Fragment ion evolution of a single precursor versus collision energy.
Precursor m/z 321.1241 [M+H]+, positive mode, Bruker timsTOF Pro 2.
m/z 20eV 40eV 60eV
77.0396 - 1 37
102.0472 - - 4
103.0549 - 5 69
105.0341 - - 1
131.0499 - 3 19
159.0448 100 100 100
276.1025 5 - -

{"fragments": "159.0448 C10H7O2+; 131.0499 C9H7O+; 103.0549 C8H7+; 77.0396 C6H5+", "formula": "C19H16N2O3", "name": "(2S)-1-(2-methyl-1-benzofuran-3-carbonyl)-2,3-dihydro-1H-indole-2-carboxamide", "smiles": "Cc1oc2ccccc2c1C(=O)N1c2ccccc2CC1C(N)=O"}
